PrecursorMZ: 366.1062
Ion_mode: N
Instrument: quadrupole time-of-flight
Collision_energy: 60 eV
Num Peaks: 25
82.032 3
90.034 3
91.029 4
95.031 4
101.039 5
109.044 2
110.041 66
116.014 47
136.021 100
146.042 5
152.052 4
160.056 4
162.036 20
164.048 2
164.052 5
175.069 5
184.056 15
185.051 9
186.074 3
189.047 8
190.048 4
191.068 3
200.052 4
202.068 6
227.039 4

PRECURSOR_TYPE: [M-H]-
Formula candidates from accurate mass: C20H15F2N3O2 (+0.7 ppm), C14H21Cl2F2N5 (-2.0 ppm), C17H22ClN3O2S (+3.7 ppm), C14H26Cl2F3NS (+5.4 ppm), C26H13N3 (+6.9 ppm); 107 CHNOPSFCl formulas within 10 ppm
Which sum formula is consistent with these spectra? C20H15F2N3O2
Peak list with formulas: 189.047 C10H6FN2O-; 162.036 C9H5FNO-; 101.039 C8H5-
Elucidated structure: O=C(NC1CC1c1cccc(F)c1)c1ccc(=O)n(-c2ccc(F)cc2)n1
